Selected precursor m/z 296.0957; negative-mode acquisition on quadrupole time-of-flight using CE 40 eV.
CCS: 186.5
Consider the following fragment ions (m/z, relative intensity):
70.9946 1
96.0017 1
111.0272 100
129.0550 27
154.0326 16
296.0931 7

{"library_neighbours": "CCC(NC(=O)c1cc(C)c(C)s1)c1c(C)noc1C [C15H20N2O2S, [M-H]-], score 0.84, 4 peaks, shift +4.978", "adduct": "[M-H]-", "formula": "C14H19NO4S", "fragments": "154.0326 C7H8NOS-; 129.0550 C6H9O3-; 111.0272 C6H7S-", "smiles": "O=C(NCC1(C(=O)O)CCOCC1)c1cc(C)c(C)s1", "name": "4-{[(4,5-dimethylthiophen-2-yl)formamido]methyl}oxane-4-carboxylic acid"}
